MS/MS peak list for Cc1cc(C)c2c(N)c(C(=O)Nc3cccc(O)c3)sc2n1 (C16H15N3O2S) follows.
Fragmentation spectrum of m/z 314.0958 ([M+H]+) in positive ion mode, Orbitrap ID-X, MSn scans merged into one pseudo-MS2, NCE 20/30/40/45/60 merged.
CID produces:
44.9793 <5>, 65.0385 <8> (C5H5+), 79.0541 <13> (C6H7+), 89.0384 <12>, 91.0541 <7>,
95.0490 <5> (C6H7O+), 106.0650 <5>, 116.0494 <7>, 117.0572 <6>, 123.0262 <14>,
133.0759 <32>, 134.0599 <5>, 150.0371 <45>, 177.0480 <100> (C9H9N2S+), 205.0430 <90> (C10H9N2OS+),
314.0957 <78> (C16H16N3O2S+)
